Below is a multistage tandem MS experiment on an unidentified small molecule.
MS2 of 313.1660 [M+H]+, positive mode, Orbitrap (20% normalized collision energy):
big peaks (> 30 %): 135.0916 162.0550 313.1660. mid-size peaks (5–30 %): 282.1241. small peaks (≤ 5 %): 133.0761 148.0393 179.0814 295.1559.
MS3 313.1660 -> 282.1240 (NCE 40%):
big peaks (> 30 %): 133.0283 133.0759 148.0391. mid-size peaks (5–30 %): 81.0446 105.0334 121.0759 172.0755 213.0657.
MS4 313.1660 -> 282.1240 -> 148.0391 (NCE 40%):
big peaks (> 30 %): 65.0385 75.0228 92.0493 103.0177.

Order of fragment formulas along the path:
C17H21N4O2+ -(CH5N)-> C16H16N3O2+ -(C8H10N2)-> C8H6NO2+
FORMULA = C17H20N4O2
SMILES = C1(c2ccn[nH]2)CCCCN1C(=O)c1cccc(C(=O)NC)c1
